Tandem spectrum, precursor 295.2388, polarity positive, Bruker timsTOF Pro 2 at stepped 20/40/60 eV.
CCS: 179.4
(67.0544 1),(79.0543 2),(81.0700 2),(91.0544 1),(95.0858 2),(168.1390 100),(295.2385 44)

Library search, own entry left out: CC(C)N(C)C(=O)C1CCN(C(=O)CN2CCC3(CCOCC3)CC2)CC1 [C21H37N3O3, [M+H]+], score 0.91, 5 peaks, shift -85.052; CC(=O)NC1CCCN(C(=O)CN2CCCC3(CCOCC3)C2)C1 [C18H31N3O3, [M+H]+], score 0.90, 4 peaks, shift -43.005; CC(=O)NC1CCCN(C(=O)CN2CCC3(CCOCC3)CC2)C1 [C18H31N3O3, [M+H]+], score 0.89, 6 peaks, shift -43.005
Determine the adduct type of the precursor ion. [M+H]+
Possible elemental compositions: C17H30N2O2 (+2.7 ppm), C12H31ClN6 (+5.6 ppm), C10H27FN8O (+7.9 ppm), C12H28F2N6 (-9.6 ppm); 6 CHNOPSFCl formulas within 10 ppm
Which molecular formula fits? C17H30N2O2
Annotation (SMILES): CC(C(=O)NC1CCCCC1)N1CCC2(CCOCC2)C1
